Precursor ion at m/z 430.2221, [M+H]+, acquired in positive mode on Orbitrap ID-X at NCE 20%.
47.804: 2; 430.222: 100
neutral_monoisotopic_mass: 429.2151. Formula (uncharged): C24H31NO6.
